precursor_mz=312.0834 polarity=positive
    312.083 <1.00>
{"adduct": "[M+H]+", "neutral_mass": "311.0762", "candidate_formulas": "C10H13ClF3N5O (+0.2 ppm), C13H17N3O2S2 (-0.3 ppm), C8H17F4N3OS2 (+3.9 ppm); 30 CHNOPSFCl formulas within 5 ppm", "formula": "C13H17N3O2S2", "rdbe": "7", "instrument": "Orbitrap ID-X", "collision_energy": "15% (normalized)"}
